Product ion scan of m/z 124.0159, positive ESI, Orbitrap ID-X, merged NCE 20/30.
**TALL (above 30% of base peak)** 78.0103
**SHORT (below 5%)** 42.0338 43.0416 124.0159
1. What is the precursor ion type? [M+H]+
2. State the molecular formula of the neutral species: C3H6ClNO2
3. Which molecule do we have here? 3-Chloro-L-alanine
4. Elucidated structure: O=C(O)C(N)CCl
